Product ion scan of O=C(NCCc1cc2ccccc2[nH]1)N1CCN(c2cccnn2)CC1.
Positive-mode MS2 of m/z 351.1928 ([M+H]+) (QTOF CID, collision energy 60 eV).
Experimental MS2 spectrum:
{96.056, 7.7%} [C4H6N3+] {115.054, 10.9%} [C9H7+] {117.070, 21.4%} {122.072, 42.9%} [C6H8N3+] {127.055, 13.9%} [C10H7+] {143.074, 26.8%} [C10H9N+] {144.081, 100.0%} [C10H10N+] {148.087, 17.7%} [C8H10N3+]
Ion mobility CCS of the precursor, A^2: 173.1
